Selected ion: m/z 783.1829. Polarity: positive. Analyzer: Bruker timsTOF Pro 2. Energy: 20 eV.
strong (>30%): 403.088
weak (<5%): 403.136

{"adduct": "[2M+Na]+", "formula": "C16H20N4O3S2"}
